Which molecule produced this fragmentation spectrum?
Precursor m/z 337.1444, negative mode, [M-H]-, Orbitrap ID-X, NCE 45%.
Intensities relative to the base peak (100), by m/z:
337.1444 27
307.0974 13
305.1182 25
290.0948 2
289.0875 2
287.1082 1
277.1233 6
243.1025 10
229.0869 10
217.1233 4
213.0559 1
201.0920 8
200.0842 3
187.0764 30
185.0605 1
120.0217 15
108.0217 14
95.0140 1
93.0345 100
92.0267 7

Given [M-H]-, one obtains M = 337.1444 + 1.0073 = 338.1517 Da.
Formula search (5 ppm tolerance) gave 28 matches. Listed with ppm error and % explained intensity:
C21H22O4 -0.4 ppm, 99%
C11H20F2N6O4 +0.8 ppm, 100%
C14H22N6O2S -2.4 ppm, 92%
Equal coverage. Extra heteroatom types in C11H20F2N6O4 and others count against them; C21H22O4 stands (-0.4 ppm, RDBE 11).
With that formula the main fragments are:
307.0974 C19H15O4-, loss of C2H6
305.1182 C20H17O3-, loss of methanol (CH4O)
243.1025 C15H15O3-, loss of C6H6O
229.0869 C14H13O3-, loss of C7H8O
201.0920 C13H13O2-, loss of C8H8O2
187.0764 C12H11O2-, loss of C9H10O2
120.0217 C7H4O2-, loss of C14H17O2
93.0345 C6H5O-, loss of C15H16O3
92.0267 C6H4O-, loss of C15H17O3
The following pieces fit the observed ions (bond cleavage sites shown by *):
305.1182 *c1cc(O)c(C(C)C(=C)C)cc1C=CC(=O)c1ccc(O)cc1
243.1025 *C(=O)C=Cc1cc(C(C)C(=C)C)c(O)cc1OC
120.0217 *C(=O)c1ccc(O)cc1
93.0345 *c1ccc(O)cc1
NPClassifier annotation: Shikimates and Phenylpropanoids; Flavonoids; Chalcones
Thus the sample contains Licochalcone E (C21H22O4), drawn as C=C(C)C(C)c1cc(C=CC(=O)c2ccc(O)cc2)c(OC)cc1O.
Chiral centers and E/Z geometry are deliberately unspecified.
